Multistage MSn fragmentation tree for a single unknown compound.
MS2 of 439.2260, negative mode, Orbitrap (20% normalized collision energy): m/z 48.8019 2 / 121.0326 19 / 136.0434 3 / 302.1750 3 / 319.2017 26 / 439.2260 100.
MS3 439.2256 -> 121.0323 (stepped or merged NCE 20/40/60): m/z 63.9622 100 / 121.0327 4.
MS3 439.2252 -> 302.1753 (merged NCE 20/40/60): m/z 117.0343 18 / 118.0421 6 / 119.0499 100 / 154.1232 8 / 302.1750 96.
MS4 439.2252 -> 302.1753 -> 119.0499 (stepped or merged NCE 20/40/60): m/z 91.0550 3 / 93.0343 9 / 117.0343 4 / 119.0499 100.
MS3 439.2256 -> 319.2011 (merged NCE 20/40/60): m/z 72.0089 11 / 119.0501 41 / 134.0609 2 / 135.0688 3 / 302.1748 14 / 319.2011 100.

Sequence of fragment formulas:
C22H35N2O5S- -(C18H26N2O3)-> C4H9O2S-
C22H35N2O5S- -(C4H11NO2S)-> C18H24NO3- -(C10H17NO2)-> C8H7O-
C22H35N2O5S- -(C4H8O2S)-> C18H27N2O3-
1. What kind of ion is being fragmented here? [M-H]-
2. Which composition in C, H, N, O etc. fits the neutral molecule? C22H36N2O5S
3. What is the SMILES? CCCCS(=O)(=O)NC(Cc1ccc(OCCCCC2CCNCC2)cc1)C(=O)O
4. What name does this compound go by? tirofiban
